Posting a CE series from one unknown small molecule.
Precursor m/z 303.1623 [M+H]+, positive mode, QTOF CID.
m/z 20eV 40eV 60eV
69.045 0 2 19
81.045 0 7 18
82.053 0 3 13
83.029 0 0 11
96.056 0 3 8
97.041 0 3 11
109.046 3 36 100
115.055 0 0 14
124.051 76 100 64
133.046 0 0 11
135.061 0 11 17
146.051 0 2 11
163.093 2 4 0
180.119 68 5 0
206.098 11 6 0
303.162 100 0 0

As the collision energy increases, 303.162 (C16H20FN4O+) gives way to 109.046 (C7H6F+) as the dominant ion.
1. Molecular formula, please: C16H19FN4O
2. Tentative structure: Cn1cc(NC(=O)N2CCCC2Cc2ccc(F)cc2)cn1
